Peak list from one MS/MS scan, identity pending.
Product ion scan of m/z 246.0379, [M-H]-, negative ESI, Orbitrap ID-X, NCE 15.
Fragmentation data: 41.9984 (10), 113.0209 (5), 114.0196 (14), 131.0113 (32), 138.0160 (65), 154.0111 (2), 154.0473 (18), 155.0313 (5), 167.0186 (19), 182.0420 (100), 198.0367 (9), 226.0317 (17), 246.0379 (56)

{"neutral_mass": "247.0456", "precursor_ion": "C10H7F3NO3-", "fragments": "182.0420 C9H6F2NO-, 167.0186 C8H3F2NO-, 154.0473 C8H6F2N-, 138.0160 C7H2F2N-, 131.0113 C6H2F3-", "diagnostic_ions": "41.9984 = cyanate", "formula": "C10H8F3NO3", "rdbe": "6", "groups": "carboxylic acid, amide, benzene ring, aryl fluoride", "smiles": "CC(NC(=O)c1ccc(F)c(F)c1F)C(=O)O"}
